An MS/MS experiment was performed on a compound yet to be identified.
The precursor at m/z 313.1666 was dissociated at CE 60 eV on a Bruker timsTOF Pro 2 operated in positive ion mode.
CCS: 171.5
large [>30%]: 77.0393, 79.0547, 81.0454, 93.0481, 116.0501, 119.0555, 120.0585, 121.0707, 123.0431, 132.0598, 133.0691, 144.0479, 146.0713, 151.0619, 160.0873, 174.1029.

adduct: [M+H]+
neutral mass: 312.1586
diagnostic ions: 77.0393 = phenyl
formula: C17H20N4O2
name: 6-[3-(phenoxymethyl)piperidin-1-yl]pyrazine-2-carboxamide
smiles: NC(=O)c1cncc(N2CCCC(COc3ccccc3)C2)n1
